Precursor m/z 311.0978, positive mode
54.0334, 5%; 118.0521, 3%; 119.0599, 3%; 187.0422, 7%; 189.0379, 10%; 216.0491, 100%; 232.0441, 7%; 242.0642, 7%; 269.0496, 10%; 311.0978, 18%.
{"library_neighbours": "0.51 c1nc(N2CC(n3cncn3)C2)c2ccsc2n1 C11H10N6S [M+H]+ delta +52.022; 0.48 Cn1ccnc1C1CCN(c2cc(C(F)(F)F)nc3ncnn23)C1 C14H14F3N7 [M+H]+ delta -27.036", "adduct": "[M+H]+", "formula": "C11H9F3N8", "smiles": "FC(F)(F)c1nnc2ccc(N3CC(n4nccn4)C3)nn12", "instrument": "Orbitrap ID-X", "collision_energy": "45% (normalized)"}
